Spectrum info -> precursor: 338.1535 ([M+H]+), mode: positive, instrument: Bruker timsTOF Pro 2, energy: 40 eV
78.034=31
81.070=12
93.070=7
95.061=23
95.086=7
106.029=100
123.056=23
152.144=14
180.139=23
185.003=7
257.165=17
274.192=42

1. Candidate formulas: C16H23N3O3S (+0.6 ppm), C16H20F5NO (-0.8 ppm), C12H23N3O8 (-6.8 ppm); 47 CHNOPSFCl formulas within 10 ppm
2. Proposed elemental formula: C16H23N3O3S
3. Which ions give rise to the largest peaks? 257.165 C16H21N2O+; 180.139 C11H18NO+; 152.144 C10H18N+; 106.029 C6H4NO+; 95.086 C7H11+; 93.070 C7H9+; 81.070 C6H9+; 78.034 C5H4N+
4. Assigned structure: NS(=O)(=O)c1cc(C(=O)N2CCC(CC3CCCC3)C2)ccn1
5. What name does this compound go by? 4-[3-(cyclopentylmethyl)pyrrolidine-1-carbonyl]pyridine-2-sulfonamide
